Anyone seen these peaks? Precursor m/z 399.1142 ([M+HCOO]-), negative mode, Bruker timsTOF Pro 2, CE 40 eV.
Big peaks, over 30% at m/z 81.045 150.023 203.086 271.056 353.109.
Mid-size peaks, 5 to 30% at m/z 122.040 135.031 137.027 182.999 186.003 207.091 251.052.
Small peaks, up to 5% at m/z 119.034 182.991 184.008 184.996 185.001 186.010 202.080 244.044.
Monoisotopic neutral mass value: 354.1162
Deduce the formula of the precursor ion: C16H20FN4O5S-
Formula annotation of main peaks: 353.109 C15H18FN4O3S-, 271.056 C11H12FN2O3S-, 150.023 C4H8NO3S-
Deduce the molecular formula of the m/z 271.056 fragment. C11H12FN2O3S-
What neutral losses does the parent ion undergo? CH2O2 (formic acid from the adduct) to 353.109
Formula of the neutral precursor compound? C15H19FN4O3S
Double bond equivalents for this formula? 8
Which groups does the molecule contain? aniline nitrogen, sulfonamide, benzene ring, morpholine, pyrazole, aryl fluoride
What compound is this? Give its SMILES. Cn1nccc1CNc1ccc(F)c(S(=O)(=O)N2CCOCC2)c1
